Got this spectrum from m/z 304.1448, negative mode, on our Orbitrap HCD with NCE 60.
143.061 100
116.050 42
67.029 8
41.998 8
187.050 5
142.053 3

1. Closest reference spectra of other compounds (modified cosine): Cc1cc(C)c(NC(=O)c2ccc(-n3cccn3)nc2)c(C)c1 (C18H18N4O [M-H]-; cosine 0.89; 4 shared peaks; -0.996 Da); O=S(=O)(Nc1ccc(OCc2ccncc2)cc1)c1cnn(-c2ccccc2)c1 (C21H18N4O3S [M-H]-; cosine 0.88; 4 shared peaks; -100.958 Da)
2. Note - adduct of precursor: [M-H]-
3. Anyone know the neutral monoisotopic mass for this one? 305.1528
4. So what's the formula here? C19H19N3O
5. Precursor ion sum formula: C19H18N3O-
6. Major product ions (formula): 143.061 C9H7N2-, 142.053 C9H6N2-, 116.050 C8H6N-, 67.029 C3H3N2-, 41.998 CNO-
7. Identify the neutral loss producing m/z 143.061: C10H11NO
8. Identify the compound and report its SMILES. O=C(Nc1cccc(C(C)C)c1)c1ccc(-n2cccn2)cc1
